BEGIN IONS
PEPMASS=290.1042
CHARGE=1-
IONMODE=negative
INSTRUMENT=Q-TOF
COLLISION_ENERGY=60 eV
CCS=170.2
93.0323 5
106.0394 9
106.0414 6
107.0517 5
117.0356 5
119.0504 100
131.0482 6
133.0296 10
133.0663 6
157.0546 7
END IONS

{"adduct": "[M-H]-", "formula": "C15H17NO5", "name": "2-[4-(2,3-dihydro-1-benzofuran-3-carbonyl)morpholin-2-yl]acetic acid", "smiles": "O=C(O)CC1CN(C(=O)C2COc3ccccc32)CCO1"}
